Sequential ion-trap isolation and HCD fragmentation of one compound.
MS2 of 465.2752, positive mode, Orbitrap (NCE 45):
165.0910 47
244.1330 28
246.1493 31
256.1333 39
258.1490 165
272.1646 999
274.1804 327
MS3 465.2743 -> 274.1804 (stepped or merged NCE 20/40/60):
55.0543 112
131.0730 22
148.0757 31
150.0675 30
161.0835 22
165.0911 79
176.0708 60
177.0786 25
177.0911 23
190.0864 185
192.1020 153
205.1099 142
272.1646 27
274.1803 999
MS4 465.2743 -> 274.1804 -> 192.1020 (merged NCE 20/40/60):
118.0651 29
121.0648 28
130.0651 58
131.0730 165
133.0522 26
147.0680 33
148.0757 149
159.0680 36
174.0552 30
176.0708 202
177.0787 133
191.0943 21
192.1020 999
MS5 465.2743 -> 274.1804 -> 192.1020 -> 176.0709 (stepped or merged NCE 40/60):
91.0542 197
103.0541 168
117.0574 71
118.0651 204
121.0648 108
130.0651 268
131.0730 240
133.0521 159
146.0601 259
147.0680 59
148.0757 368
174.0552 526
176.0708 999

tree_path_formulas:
C28H37N2O4+ -(C11H13NO2)-> C17H24NO2+ -(C6H10)-> C11H14NO2+ -(CH4)-> C10H10NO2+
1. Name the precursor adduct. [M+H]+
2. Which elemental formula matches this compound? C28H36N2O4
3. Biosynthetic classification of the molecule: Alkaloids / Tyrosine alkaloids
4. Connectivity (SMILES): CCC1CN2CCc3cc(OC)c(OC)cc3C2CC1CC1=NCCc2cc(O)c(OC)cc21
5. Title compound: Psychotrine
6. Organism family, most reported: Rubiaceae
